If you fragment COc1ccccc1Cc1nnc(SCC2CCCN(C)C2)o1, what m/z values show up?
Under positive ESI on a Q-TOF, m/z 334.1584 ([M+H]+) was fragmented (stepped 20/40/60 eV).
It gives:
# Peak m/z,height,annotation
334.1590,1.00,C17H24N3O2S+
112.1126,0.77,C7H14N+
187.0904,0.61,
144.0846,0.60,C7H14NS+
110.0971,0.10,C7H12N+
97.0890,0.07,C6H11N+
84.0817,0.07,C5H10N+
98.0969,0.06,C6H12N+
96.0814,0.04,C6H10N+
70.0659,0.03,C4H8N+
82.0660,0.03,C5H8N+
79.0550,0.02,C6H7+
113.0425,0.02,C6H9S+
CCS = 181.4
